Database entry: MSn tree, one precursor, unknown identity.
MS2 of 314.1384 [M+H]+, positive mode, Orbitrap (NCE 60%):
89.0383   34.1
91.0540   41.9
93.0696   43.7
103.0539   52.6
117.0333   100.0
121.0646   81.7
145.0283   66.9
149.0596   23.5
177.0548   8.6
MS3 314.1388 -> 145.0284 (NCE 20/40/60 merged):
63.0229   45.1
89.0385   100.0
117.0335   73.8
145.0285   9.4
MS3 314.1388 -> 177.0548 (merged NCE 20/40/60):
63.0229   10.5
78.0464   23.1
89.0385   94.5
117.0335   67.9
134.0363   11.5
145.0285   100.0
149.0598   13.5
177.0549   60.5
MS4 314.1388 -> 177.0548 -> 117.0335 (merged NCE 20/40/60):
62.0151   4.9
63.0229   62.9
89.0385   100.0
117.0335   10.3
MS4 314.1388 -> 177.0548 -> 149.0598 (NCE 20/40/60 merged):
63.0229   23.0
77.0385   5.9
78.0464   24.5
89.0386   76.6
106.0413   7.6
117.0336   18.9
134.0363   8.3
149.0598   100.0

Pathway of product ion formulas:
C18H20NO4+ -(C9H15NO2)-> C9H5O2+
C18H20NO4+ -(C8H11NO)-> C10H9O3+ -(C2H4O2)-> C8H5O+
C18H20NO4+ -(C8H11NO)-> C10H9O3+ -(CO)-> C9H9O2+
What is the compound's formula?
C18H19NO4
What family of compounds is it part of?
Methoxyphenols
In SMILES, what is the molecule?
COc1cc(C=CC(=O)NCCc2ccc(O)cc2)ccc1O
Common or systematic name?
N-trans-Feruloyltyramine
Which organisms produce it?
Piper nigrum, Tinospora crispa, Capsicum annuum, Tribulus terrestris and others
